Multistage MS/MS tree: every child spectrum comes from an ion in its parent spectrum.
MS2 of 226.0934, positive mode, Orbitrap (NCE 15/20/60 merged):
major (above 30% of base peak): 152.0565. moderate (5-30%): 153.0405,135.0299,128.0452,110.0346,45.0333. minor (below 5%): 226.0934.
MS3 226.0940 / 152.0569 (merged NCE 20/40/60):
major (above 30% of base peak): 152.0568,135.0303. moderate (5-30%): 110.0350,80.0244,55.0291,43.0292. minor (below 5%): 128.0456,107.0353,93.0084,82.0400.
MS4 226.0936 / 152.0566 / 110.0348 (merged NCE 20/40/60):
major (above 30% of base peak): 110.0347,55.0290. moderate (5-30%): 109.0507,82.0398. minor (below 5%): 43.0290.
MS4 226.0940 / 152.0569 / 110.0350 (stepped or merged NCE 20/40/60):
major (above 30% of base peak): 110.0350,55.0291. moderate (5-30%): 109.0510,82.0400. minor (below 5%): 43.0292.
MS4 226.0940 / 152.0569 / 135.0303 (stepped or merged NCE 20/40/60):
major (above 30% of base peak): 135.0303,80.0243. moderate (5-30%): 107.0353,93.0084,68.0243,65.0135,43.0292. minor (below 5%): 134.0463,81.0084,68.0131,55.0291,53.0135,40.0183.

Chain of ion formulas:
C8H12N5O3+, minus C3H6O2 gives C5H6N5O+, minus CH2N2 gives C4H4N3O+
C8H12N5O3+, minus C3H6O2 gives C5H6N5O+, minus CH2N2 gives C4H4N3O+
C8H12N5O3+, minus C3H6O2 gives C5H6N5O+, minus H3N gives C5H3N4O+
Precursor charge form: [M+H]+. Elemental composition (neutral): C8H11N5O3. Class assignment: Organoheterocyclic compounds > Imidazopyrimidines > Purines and purine derivatives. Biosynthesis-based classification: Alkaloids > Pseudoalkaloids > pteridine alkaloids. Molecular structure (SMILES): Nc1nc(=O)c2ncn(COCCO)c2[nH]1. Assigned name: acyclovir. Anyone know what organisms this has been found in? Epicoccum nigrum.
